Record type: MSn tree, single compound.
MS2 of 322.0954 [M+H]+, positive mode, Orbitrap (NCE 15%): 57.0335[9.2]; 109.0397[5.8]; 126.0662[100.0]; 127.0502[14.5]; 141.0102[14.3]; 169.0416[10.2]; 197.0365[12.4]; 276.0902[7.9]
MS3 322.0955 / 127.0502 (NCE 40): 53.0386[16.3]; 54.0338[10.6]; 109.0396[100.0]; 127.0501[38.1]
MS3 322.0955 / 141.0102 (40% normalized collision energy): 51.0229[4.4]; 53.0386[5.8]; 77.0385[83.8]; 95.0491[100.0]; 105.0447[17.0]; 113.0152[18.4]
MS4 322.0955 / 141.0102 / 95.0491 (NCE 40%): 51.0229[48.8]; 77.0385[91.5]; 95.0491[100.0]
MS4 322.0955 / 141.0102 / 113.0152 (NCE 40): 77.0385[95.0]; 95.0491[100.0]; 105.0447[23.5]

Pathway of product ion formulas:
C15H17ClN3O3+, minus C8H11N3O2 gives C7H6ClO+, minus CO gives C6H6Cl+
Assigned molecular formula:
C15H16ClN3O3
Structure, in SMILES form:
CCC(NC(=O)c1cc(C)[nH]n1)(C(=O)O)c1ccc(Cl)cc1
